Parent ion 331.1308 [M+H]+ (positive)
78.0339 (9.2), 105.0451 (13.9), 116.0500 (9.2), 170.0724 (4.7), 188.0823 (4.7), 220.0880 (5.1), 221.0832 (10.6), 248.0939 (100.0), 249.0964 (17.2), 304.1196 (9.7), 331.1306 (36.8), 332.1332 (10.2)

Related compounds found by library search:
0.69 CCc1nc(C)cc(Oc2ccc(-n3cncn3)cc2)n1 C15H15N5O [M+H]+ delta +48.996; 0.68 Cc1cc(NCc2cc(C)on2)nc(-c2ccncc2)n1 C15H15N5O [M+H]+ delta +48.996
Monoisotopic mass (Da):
330.1229
Formula:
C18H14N6O
Substructure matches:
benzene ring, pyridine, pyrimidine
Annotation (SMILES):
c1(-c2nc(C)cc(Oc3ccc(-n4cncn4)cc3)n2)ccccn1
Instrument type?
Bruker timsTOF Pro 2
Collision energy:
40 eV
Collision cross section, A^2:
181.7
